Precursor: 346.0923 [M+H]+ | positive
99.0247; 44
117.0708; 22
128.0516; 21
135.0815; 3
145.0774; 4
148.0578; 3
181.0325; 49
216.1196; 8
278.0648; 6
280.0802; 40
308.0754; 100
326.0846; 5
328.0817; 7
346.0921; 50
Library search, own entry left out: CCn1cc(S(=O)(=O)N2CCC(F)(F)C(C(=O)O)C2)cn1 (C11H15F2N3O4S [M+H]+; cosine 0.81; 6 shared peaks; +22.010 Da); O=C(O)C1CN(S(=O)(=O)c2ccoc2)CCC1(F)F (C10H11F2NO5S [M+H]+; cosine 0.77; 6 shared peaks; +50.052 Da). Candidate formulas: C15H17F2NO4S (+1.1 ppm), C18H11N5O3 (-3.4 ppm), C11H17ClN7O2P (-5.7 ppm), C13H14F3N5OS (-6.1 ppm), C9H18Cl2FN7O2 (-9.5 ppm); 83 CHNOPSFCl formulas within 10 ppm. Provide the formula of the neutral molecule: C15H17F2NO4S. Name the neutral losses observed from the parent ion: H2O (water) to 328.0817; FH (hydrogen fluoride) to 326.0846. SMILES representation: O=C(O)C1CN(S(=O)(=O)c2ccc3c(c2)CCC3)CCC1(F)F. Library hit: 1-(2,3-dihydro-1H-indene-5-sulfonyl)-4,4-difluoropiperidine-3-carboxylic acid. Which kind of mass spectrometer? Bruker timsTOF Pro 2. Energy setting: 20 eV. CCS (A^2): 171.2.
